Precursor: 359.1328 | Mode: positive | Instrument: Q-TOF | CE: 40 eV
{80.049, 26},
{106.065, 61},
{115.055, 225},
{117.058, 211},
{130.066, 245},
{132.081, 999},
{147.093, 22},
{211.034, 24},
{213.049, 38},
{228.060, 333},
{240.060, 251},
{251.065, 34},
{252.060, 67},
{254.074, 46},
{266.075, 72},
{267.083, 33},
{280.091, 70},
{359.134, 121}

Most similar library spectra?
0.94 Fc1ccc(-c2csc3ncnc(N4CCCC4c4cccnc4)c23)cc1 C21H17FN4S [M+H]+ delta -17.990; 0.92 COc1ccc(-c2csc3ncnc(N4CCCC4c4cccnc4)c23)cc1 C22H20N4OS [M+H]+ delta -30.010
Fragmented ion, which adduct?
[M+H]+
Determine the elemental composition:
C21H18N4S
What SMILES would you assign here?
c1(-c2ccccc2)csc2ncnc(N3CCCC3c3cccnc3)c12
